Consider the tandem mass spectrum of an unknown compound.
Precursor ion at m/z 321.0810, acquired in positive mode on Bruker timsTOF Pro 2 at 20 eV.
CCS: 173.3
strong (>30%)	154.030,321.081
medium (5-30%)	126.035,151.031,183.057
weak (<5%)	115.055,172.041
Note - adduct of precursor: [M+H]+. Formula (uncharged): C16H14ClFN2O2. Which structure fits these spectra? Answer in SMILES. n1cc(OC)cc(F)c1C(=O)N1CC(c2cccc(Cl)c2)C1. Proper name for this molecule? 2-[3-(3-chlorophenyl)azetidine-1-carbonyl]-3-fluoro-5-methoxypyridine.
